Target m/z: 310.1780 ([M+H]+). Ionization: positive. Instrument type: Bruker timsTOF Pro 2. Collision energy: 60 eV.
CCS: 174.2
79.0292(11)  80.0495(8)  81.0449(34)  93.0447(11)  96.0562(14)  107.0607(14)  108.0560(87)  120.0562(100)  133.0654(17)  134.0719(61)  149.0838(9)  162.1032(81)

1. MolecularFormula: C16H19N7
2. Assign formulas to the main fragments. 162.1032 C9H12N3+, 134.0719 C7H8N3+, 133.0654 C7H7N3+, 120.0562 C6H6N3+, 108.0560 C5H6N3+, 107.0607 C6H7N2+, 96.0562 C4H6N3+, 81.0449 C4H5N2+
3. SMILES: Cc1nnc(NCC2CCCN2c2cccnn2)c(C#N)c1C
